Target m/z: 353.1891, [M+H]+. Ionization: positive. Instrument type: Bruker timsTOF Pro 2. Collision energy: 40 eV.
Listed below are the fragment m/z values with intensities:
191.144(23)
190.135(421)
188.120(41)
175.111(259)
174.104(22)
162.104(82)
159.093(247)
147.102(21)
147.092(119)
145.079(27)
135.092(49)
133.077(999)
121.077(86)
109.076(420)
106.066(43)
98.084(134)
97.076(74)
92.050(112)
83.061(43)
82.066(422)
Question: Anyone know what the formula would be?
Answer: C19H21FN6
Question: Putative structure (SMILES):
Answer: c1cnc(N2CCN(C)CC2)c(CNc2ncnc3c(F)cccc23)c1
